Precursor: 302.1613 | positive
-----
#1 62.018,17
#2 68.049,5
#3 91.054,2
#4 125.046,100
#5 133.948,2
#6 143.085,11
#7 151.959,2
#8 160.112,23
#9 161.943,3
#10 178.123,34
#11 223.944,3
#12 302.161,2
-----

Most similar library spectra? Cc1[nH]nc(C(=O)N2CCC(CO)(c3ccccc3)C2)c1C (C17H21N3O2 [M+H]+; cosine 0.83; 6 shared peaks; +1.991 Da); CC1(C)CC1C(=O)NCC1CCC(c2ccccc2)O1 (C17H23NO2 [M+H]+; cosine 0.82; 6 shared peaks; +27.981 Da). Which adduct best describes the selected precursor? [M+H]+. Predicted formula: C15H19N5O2. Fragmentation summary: 178.123 C11H16NO+; 160.112 C11H14N+; 143.085 C11H11+; 125.046 C4H5N4O+; 68.049 C4H6N+. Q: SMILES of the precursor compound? n1cc(NC(=O)N2CC(O)C(Cc3ccccc3)C2)n(C)n1. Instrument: Orbitrap ID-X. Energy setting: NCE 30%.
